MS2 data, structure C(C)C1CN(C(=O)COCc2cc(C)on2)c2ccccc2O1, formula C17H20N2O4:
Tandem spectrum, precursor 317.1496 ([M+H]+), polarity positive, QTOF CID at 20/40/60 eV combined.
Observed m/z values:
# Peak m/z,Height,annotation
126.056,999,C6H8NO2+
96.045,669,C5H6NO+
154.051,485,C7H8NO3+
176.108,196,C11H14NO+
317.151,89,C17H21N2O4+
122.061,52,C7H8NO+
134.061,43,C8H8NO+
114.056,29,C5H8NO2+
120.045,23,C7H6NO+
163.100,23,C10H13NO+
106.066,21,C7H8N+
CCS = 174.4
